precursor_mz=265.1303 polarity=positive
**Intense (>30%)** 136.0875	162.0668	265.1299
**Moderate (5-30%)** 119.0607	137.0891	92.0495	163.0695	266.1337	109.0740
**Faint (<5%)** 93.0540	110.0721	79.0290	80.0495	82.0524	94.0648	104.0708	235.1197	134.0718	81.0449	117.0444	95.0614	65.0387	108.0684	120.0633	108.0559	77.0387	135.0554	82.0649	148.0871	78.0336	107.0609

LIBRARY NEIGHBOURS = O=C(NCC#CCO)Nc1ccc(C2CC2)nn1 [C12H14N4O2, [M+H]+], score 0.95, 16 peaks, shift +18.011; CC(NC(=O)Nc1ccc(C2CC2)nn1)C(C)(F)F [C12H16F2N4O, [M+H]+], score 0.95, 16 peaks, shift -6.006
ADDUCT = [M+H]+
FORMULA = C12H16N4O3
GROUPS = urea
SMILES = O=C(NCC1COCO1)Nc1ccc(C2CC2)nn1
INSTRUMENT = Bruker timsTOF Pro 2
COLLISION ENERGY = stepped 20/40/60 eV
CCS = 160.7
